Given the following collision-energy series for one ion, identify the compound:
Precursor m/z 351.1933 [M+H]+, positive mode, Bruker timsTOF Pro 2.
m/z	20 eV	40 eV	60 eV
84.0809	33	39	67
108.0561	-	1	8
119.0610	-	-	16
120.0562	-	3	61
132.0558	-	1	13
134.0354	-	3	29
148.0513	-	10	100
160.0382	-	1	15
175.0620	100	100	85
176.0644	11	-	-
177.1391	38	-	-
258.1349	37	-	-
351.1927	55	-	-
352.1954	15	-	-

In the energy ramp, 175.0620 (C8H7N4O+) starts as the base peak and 148.0513 (C7H6N3O+) ends as it.
fragments: 258.1349 C13H16N5O+; 177.1391 C11H17N2+; 175.0620 C8H7N4O+; 160.0382 C7H4N4O+; 148.0513 C7H6N3O+; 134.0354 C6H4N3O+; 132.0558 C7H6N3+; 120.0562 C6H6N3+
formula: C19H22N6O
smiles: Cn1cc(-c2n[nH]cc2C(=O)N2CCCC(Nc3ccccc3)C2)cn1
